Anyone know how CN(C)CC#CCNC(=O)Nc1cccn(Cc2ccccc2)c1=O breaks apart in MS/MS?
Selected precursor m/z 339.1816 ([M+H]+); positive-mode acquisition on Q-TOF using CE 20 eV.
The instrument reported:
339.1822 28 C19H23N4O2+
294.1242 14 C17H16N3O2+
227.0822 45 C13H11N2O2+
201.1027 100 C12H13N2O+
139.0871 15 C7H11N2O+
113.1078 37 C6H13N2+
91.0545 16 C7H7+
